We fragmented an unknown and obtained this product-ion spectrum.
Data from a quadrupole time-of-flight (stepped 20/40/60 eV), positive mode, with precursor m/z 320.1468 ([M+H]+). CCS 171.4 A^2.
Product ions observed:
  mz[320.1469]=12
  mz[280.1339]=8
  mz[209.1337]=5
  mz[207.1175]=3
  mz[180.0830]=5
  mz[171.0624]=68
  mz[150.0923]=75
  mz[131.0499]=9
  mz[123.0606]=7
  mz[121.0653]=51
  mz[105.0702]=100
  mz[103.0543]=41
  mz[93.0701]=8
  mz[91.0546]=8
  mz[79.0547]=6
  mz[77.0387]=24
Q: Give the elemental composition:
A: C18H19F2NO2
Q: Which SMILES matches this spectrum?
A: Cc1ccccc1CC(=O)NC(C)c1cccc(OC(F)F)c1
